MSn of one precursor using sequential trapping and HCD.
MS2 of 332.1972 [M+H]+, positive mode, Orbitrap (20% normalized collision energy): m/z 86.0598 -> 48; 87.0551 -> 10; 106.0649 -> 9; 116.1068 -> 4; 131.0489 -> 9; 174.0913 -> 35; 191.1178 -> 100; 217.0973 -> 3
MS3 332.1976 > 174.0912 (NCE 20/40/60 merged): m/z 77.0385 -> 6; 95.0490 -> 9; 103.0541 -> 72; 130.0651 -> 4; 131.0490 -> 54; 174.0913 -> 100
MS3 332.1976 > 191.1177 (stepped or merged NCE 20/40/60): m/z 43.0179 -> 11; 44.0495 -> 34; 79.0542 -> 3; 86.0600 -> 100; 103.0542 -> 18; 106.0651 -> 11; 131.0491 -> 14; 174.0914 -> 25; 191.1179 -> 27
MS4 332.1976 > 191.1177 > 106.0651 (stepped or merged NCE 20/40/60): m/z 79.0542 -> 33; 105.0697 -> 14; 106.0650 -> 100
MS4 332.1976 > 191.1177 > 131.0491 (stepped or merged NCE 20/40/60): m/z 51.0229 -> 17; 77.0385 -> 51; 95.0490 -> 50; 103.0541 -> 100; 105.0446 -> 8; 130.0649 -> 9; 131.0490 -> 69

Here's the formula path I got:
C18H26N3O3+ -(C7H14N2O2)-> C11H12NO+
C18H26N3O3+ -(C7H11NO2)-> C11H15N2O+ -(C4H7NO)-> C7H8N+
C18H26N3O3+ -(C7H11NO2)-> C11H15N2O+ -(C2H8N2)-> C9H7O+
- Molecular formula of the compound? C18H25N3O3
- Give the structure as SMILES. O=C1CC(c2ccccc2)N(C(=O)NC2CCC(O)CC2)CCN1
